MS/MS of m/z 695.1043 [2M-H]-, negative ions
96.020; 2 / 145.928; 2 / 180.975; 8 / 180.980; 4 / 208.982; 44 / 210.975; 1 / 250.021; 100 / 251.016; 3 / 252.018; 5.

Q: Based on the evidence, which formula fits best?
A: C14H13ClN6OS
Q: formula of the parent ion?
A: C28H25Cl2N12O2S2-
Q: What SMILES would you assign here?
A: C=CCn1c(SCc2nc(=O)[nH][nH]2)nnc1-c1cccc(Cl)c1
Q: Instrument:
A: Bruker timsTOF Pro 2
Q: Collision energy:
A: 60 eV
Q: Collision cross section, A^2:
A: 243.4
